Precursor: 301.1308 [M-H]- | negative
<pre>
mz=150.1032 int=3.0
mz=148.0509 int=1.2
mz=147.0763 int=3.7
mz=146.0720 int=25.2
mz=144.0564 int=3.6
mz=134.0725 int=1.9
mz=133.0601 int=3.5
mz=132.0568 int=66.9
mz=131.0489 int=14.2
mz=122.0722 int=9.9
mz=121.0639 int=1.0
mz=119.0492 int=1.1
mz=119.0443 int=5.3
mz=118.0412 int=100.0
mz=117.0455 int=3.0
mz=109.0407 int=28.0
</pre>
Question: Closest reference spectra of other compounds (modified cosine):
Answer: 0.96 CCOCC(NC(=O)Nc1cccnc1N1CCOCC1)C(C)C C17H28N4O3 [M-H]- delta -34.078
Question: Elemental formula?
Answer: C15H18N4O3
Question: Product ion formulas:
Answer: 132.0568 C7H6N3-, 118.0412 C6H4N3-, 109.0407 C5H5N2O-
Question: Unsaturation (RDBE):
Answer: 9
Question: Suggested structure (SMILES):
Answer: O=C(NCc1ccoc1)Nc1cccnc1N1CCOCC1
Question: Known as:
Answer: 3-[(furan-3-yl)methyl]-1-[2-(morpholin-4-yl)pyridin-3-yl]urea
Question: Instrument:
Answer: Bruker timsTOF Pro 2
Question: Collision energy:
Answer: 40 eV
Question: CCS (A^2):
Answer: 172.9
